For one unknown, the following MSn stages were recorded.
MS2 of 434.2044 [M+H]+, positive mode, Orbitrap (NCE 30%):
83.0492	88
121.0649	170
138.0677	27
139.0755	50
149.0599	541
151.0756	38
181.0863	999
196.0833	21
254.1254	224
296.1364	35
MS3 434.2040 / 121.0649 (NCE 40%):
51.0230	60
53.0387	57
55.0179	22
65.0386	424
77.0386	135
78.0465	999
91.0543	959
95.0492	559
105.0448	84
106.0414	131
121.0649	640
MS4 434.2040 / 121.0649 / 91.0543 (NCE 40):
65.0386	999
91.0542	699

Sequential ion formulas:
C20H28N5O6+, minus C12H19N5O5 gives C8H9O+, minus CH2O gives C7H7+
1. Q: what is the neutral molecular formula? C20H27N5O6
2. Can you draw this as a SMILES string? c1(OC)ccc(C(CO)Nc2nc3c(c(=O)n(C)c(=O)n3C)n2CCOC)cc1OC
3. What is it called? Sdz mks 492
